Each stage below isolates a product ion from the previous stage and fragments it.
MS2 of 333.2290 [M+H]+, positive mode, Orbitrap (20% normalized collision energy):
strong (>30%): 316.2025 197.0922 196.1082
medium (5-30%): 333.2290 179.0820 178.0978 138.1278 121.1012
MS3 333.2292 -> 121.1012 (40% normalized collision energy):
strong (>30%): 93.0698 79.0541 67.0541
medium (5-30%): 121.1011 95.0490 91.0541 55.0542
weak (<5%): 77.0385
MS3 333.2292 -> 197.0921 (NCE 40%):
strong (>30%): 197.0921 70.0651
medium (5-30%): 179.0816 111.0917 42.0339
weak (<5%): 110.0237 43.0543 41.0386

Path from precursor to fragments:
C18H29N4O2+ -(C9H16N4O2)-> C9H13+
Formula: C18H28N4O2
Smiles: Cc1nc(C(C)C)[nH]c(=O)c1C(=O)NC1C2CCCC1CC(N)C2
